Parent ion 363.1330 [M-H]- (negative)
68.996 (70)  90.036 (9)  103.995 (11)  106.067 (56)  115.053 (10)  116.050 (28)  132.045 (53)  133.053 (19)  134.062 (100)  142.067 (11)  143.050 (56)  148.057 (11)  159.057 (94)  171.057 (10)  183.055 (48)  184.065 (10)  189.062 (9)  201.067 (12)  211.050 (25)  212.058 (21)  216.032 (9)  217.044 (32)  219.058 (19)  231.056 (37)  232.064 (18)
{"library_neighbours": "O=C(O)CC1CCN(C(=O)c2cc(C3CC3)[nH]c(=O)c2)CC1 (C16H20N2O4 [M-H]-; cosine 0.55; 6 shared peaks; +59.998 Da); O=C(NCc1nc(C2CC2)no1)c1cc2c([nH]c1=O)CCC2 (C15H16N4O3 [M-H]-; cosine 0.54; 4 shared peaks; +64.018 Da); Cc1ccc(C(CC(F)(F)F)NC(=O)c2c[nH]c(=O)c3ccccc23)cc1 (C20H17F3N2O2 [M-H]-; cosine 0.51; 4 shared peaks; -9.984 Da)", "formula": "C19H19F3N2O2", "fragments": "189.062 C8H8F3N2-; 183.055 C11H7N2O-; 132.045 C8H6NO-; 116.050 C8H6N-; 115.053 C9H7-; 106.067 C7H8N-; 103.995 C3F2NO-; 68.996 CF3-", "smiles": "c1cccc(CCC(NC(=O)c2cc(C3CC3)[nH]c(=O)c2)C(F)(F)F)c1", "instrument": "Bruker timsTOF Pro 2", "collision_energy": "60 eV", "ccs": "194.1"}
